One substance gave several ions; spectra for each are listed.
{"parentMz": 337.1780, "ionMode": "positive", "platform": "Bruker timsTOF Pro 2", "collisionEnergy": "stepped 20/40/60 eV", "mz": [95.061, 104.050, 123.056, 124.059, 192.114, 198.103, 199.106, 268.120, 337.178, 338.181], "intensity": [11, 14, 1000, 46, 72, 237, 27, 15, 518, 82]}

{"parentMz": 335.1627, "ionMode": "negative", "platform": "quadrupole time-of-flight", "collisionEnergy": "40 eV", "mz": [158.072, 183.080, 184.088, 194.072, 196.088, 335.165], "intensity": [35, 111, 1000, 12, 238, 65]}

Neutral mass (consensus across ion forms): 336.1707 from 337.1780 as [M+H]+, 336.1700 from 335.1627 as [M-H]-
{"formula": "C18H20N6O", "fragments": "from the [M-H]- precursor, 196.088 C12H10N3-; 184.088 C11H10N3-; 158.072 C9H8N3-", "smiles": "Cc1cc(C(=O)N2CCCC2c2nc(-c3ccccc3)n[nH]2)nn1C"}
